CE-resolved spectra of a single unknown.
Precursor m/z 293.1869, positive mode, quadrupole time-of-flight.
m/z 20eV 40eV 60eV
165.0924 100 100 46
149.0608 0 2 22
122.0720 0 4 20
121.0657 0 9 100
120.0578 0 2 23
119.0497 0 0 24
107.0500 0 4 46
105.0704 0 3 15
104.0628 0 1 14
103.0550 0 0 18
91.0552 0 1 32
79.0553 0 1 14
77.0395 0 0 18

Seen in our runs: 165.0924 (C10H13O2+) tops the low-energy scan, 121.0657 (C8H9O+) tops the high-energy scan.
ADDUCT: [M+H]+
FRAGMENTS: 165.0924 C10H13O2+; 149.0608 C9H9O2+; 121.0657 C8H9O+; 120.0578 C8H8O+; 119.0497 C8H7O+; 107.0500 C7H7O+; 105.0704 C8H9+; 104.0628 C8H8+
FORMULA: C16H24N2O3
SMILES: COc1cc(C)c(CN(C)C(=O)C2CCNC2)cc1OC
